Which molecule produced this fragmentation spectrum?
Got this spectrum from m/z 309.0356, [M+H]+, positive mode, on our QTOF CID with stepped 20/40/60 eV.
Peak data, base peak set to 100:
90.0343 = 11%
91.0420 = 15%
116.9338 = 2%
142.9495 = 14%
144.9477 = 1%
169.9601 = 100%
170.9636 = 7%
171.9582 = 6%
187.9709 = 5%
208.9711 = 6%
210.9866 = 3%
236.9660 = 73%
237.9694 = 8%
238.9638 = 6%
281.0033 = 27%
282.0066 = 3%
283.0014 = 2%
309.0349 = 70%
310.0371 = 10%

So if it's [M+H]+, the molecule itself is 309.0356 - 1.0073 = 308.0283 Da.
Elemental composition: C12H13BrN4O, +3.4 ppm, RDBE 8.
Interpreting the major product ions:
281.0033 C10H10BrN4O+, loss of ethylene (C2H4)
169.9601 C6H5BrN+, loss of C6H9N3O
91.0420 C6H5N+, loss of C6H9BrN3O
90.0343 C6H4N+, loss of C6H10BrN3O
Fragment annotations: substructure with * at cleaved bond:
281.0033 *Oc1cc(NCc2cc(Br)ccn2)ncn1
169.9601 *Cc1cc(Br)ccn1
91.0420 *Cc1cc(*)ccn1
90.0343 *Cc1cc(*)ccn1
Confirmed: CCOc1cc(NCc2cc(Br)ccn2)ncn1 (C12H13BrN4O).
